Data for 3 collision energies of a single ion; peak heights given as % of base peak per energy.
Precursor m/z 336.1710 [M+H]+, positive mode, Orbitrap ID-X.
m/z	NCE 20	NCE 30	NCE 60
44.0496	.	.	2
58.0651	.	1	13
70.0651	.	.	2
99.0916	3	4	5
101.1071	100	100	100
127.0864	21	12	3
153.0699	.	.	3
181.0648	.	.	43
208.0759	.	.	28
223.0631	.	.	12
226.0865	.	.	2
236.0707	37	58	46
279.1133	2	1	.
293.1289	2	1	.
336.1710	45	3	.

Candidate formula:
C20H21N3O2
Write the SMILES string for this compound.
CN1CCN(C(=O)c2cc3cc(Oc4ccccc4)ccc3[nH]2)CC1
